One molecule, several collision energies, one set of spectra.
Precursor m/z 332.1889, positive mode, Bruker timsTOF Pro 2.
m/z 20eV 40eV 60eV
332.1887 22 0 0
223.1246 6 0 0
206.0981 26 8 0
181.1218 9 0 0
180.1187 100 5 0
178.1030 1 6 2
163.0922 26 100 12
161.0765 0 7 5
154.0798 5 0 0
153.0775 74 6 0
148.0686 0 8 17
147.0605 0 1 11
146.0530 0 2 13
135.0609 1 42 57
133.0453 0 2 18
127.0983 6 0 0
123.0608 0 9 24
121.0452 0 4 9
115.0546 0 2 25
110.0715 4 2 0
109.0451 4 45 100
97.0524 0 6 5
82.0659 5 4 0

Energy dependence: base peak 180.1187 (C11H15FN+) at low CE -> 109.0451 (C7H6F+) at high CE.
Question: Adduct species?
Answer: [M+H]+
Question: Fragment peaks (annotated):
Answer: 206.0981 C12H13FNO+; 180.1187 C11H15FN+; 163.0922 C11H12F+; 153.0775 C6H9N4O+; 148.0686 C10H9F+; 147.0605 C10H8F+; 146.0530 C10H7F+; 135.0609 C9H8F+
Question: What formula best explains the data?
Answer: C17H22FN5O
Question: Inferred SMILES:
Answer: CCn1cc(CNC(=O)N2CC(C)CC2c2cccc(F)c2)nn1
